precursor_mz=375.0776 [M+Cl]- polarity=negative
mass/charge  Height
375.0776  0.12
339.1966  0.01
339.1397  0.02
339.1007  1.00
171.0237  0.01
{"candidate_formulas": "C16H13FN6O2 (-0.6 ppm), C16H21FN2OS2 (+0.8 ppm), C15H20N2O5S (-3.2 ppm); 42 CHNOPSFCl formulas within 5 ppm", "formula": "C15H20N2O5S", "precursor_ion": "C15H20ClN2O5S-", "rdbe": "7", "smiles": "CC1(C)CC(CCC(=O)Nc2ccc(S(N)(=O)=O)cc2)C(=O)O1", "instrument": "Orbitrap ID-X", "collision_energy": "NCE 15%"}
